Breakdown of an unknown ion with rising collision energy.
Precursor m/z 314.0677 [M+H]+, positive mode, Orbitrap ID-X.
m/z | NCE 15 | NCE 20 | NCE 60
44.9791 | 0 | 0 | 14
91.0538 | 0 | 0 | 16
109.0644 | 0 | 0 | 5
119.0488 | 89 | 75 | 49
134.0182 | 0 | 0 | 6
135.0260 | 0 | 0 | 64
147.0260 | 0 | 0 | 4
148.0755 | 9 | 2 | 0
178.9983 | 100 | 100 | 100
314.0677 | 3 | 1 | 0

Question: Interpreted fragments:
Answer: 178.9983 C9H7S2+; 119.0488 C8H7O+; 91.0538 C7H7+
Question: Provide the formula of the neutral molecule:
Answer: C17H15NOS2
Question: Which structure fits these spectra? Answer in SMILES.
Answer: Cc1ccccc1C(=O)NCc1cc(-c2ccsc2)cs1
